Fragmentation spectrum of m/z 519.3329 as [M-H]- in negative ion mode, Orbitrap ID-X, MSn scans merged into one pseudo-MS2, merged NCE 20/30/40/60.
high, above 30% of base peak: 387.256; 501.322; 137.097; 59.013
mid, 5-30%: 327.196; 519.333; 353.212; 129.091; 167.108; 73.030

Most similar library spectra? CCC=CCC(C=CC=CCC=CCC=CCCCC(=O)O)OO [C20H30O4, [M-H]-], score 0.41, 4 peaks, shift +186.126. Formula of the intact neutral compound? C30H48O7. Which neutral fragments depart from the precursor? H2O (water) to 501.322. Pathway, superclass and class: Terpenoids; Triterpenoids; Cucurbitane triterpenoids. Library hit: Cucurbitacin IIb. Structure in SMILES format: CC(C)(O)CCC(=O)C(C)(O)C1C(O)CC2(C)C3CC=C4C(CC(O)C(O)C4(C)C)C3(C)C(=O)CC12C. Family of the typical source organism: Cucurbitaceae.
